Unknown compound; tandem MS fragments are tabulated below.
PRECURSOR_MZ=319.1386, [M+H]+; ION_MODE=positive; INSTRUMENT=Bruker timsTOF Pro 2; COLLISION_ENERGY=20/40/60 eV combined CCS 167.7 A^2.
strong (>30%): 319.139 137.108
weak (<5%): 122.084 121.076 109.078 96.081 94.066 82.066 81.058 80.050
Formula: C13H17F3N4O2
Smiles: Cc1nn(C)c(C)c1C(C)c1nc(COCC(F)(F)F)no1
